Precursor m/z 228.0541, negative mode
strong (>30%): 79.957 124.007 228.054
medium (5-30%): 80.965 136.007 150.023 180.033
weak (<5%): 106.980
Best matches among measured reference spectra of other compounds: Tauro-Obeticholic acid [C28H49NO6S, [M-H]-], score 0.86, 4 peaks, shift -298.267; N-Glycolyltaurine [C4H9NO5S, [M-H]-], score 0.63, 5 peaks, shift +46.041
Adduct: [M-H]-
Candidate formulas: C7H8FN5O3 (+1.1 ppm), C5H10F3N5S (+2.1 ppm), C6H15NO6S (-2.8 ppm), C7H16FNO2S2 (+3.2 ppm); 6 CHNOPSFCl formulas within 5 ppm
Write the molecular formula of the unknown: C6H15NO6S
Major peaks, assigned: 180.033 C5H10NO4S-; 150.023 C4H8NO3S-; 136.007 C3H6NO3S-; 124.007 C2H6NO3S-; 80.965 HO3S-; 79.957 O3S-
Assigned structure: O=S(=O)(O)CCNC(CO)(CO)CO
Identified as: TES
Instrument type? Orbitrap ID-X
Energy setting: stepped or merged NCE 20/45/60
